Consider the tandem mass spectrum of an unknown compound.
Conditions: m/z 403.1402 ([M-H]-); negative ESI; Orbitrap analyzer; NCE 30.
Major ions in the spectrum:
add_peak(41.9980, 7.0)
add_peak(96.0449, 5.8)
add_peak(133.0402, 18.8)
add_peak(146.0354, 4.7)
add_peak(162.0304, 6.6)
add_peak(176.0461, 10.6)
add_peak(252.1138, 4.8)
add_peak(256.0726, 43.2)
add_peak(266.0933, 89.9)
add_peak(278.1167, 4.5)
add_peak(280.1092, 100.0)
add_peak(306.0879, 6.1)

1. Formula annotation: C22H20N4O4
2. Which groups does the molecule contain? amide, benzene ring, pyridine, furan, pyrimidine
3. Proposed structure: O=C(Cn1c(=O)n(CCc2ccccc2)c(=O)c2ncccc21)NCc1ccco1
